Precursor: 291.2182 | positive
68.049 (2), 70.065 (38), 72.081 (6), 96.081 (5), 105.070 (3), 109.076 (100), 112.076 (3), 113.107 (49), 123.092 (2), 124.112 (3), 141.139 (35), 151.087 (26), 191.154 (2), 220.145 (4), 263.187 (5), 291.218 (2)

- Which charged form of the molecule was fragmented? [M+H]+
- Formula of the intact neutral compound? C16H26N4O
- Fragment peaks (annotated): 113.107 C6H13N2+, 109.076 C6H9N2+, 70.065 C4H8N+
- Propose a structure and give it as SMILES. Cc1n[nH]c(C)c1CCC(=O)N1CCC(N2CCCC2)C1
- MS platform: Orbitrap ID-X
- CE: 45% (normalized)
